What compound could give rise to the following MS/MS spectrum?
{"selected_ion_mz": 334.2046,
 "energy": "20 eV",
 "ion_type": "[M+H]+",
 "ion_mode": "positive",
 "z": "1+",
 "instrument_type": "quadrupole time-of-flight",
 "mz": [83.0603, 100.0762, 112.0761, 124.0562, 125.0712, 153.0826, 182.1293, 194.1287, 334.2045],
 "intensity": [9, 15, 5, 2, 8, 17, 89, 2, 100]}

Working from [M+H]+: M = 334.2046 - 1.0073 = 333.1973 Da.
formula_candidates=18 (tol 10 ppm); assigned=C17H24FN5O; error=+2.5 ppm; rdbe=8
Fragments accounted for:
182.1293 C9H16N3O+, loss of C8H9FN2
153.0826 C8H10FN2+, loss of C9H15N3O
125.0712 C6H9N2O+, loss of C11H16FN3
112.0761 C6H10NO+, loss of C11H15FN4
100.0762 C5H10NO+, loss of C12H15FN4; methylene-morpholinium
83.0603 C4H7N2+, loss of C13H18FN3O
Candidate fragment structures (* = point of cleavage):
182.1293 *C1OCCN(C)C1c1cncn1C
153.0826 *CNC(C)c1cncc(F)c1
125.0712 *NCC1OCCN(C)C1*
112.0761 *CC1OCCN(C)C1*
Solution: [1-(5-fluoropyridin-3-yl)ethyl]({[(2S,3S)-4-methyl-3-(1-methyl-1H-imidazol-5-yl)morpholin-2-yl]methyl})amine (C17H24FN5O), SMILES CC(NCC1OCCN(C)C1c1cncn1C)c1cncc(F)c1.
